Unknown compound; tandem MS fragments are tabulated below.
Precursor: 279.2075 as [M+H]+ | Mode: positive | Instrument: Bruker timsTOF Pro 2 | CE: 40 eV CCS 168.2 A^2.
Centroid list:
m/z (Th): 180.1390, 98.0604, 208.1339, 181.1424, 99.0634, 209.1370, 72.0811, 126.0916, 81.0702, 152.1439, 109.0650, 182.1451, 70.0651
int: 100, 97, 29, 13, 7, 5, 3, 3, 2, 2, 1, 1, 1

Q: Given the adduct [M+H]+, what is the neutral mass? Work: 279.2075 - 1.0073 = 278.2002 Da.
Within 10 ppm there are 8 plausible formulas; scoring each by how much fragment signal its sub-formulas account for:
C9H26N8S +0.4 ppm, 51%
C16H26N2O2 +2.9 ppm, 90%
C11H27ClN6 +5.9 ppm, 12%
C9H23FN8O +8.4 ppm, 89%
m/z 152.1439 unexplained by C9H23FN8O; explained by C16H26N2O2 as C10H18N+.
With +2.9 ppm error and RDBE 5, C16H26N2O2 fits the fragments better than the alternatives.
MS2 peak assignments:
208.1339 C12H18NO2+, loss of pyrrolidine (C4H9N)
180.1390 C11H18NO+, loss of C5H9NO
98.0604 C5H8NO+, loss of C11H19NO
72.0811 C4H10N+, loss of C12H17NO2
Conclusion: 1-[4-(pyrrolidine-1-carbonyl)cyclohexanecarbonyl]pyrrolidine, C16H26N2O2, O=C(C1CCC(C(=O)N2CCCC2)CC1)N1CCCC1.
